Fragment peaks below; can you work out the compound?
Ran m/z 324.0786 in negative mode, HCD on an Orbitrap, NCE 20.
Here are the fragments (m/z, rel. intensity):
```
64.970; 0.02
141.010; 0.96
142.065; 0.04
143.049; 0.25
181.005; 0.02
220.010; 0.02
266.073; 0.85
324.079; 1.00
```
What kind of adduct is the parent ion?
[M-H]-
Elemental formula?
C19H16ClNO2
Substructures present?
amide, benzene ring, aryl chloride
Please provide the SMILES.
C(Oc1ccc(Cl)cc1C)C(=O)Nc1ccc2ccccc2c1
